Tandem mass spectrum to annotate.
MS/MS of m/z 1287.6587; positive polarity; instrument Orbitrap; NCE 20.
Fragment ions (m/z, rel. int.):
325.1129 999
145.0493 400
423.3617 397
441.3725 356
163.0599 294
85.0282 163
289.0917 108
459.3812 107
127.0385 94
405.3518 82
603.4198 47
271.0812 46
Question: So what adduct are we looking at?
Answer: [M+H]+
Question: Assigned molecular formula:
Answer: C60H102O29
Question: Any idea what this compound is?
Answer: Isomogroside V
Question: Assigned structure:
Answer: CC(CCC(OC1OC(COC2OC(CO)C(O)C(O)C2O)C(O)C(O)C1OC1OC(CO)C(O)C(O)C1O)C(C)(C)O)C1CCC2(C)C3CC=C4C(CCC(OC5OC(CO)C(OC6OC(CO)C(O)C(O)C6O)C(O)C5O)C4(C)C)C3(C)C(O)CC12C
